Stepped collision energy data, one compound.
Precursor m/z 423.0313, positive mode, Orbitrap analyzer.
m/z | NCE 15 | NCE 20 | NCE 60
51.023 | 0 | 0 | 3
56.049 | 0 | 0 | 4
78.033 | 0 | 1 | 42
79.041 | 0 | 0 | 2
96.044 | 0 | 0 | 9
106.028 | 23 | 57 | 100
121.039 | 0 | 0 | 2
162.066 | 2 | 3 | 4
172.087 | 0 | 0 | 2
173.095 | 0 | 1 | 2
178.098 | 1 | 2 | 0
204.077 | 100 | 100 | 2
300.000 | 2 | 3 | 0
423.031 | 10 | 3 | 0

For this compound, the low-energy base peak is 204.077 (C10H10N3O2+) and the high-energy base peak is 106.028 (C6H4NO+).
- Which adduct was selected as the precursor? [M+H]+
- For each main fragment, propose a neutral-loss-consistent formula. 204.077 C10H10N3O2+, 106.028 C6H4NO+, 78.033 C5H4N+
- What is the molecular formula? C16H15IN4O2
- What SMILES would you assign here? O=C(CC(C)=NNC(=O)c1cccnc1)Nc1ccc(I)cc1
